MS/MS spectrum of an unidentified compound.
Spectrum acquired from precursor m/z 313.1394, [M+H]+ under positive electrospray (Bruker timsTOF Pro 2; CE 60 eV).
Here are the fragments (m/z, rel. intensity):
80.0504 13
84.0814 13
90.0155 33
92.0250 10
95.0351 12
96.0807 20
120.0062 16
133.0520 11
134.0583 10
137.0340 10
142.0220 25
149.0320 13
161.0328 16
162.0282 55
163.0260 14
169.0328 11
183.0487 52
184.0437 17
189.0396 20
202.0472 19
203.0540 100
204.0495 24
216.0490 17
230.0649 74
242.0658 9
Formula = C13H15F3N6
Smiles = FC(F)(F)c1cc(N2CCN3CCCC3C2)n2ncnc2n1
